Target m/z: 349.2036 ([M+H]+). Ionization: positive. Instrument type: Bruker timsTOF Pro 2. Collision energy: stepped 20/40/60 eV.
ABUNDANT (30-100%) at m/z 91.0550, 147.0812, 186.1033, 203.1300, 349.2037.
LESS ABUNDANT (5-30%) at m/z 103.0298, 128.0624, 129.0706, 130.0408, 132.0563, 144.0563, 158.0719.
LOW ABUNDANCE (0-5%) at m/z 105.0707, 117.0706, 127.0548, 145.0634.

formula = C21H24N4O
name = 5-({[(2R)-1-(4-phenylbutanoyl)pyrrolidin-2-yl]methyl}amino)pyridine-2-carbonitrile
smiles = C(CC(=O)N1CCCC1CNc1ccc(C#N)nc1)Cc1ccccc1
